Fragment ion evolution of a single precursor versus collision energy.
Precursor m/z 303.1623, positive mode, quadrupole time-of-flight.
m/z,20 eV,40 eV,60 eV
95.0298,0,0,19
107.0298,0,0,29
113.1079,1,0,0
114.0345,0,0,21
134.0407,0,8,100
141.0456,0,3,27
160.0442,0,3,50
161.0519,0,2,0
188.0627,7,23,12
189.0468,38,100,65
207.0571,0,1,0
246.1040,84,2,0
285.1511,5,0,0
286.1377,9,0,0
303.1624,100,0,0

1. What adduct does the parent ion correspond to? [M+H]+
2. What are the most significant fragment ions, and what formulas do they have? 246.1040 C13H13FN3O+, 189.0468 C10H6FN2O+, 188.0627 C10H7FN3+, 160.0442 C9H5FN2+, 95.0298 C6H4F+
3. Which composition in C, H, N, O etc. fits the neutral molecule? C16H19FN4O
4. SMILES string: CC1CN(C(=O)c2ccn(-c3ccccc3F)n2)CC(C)N1
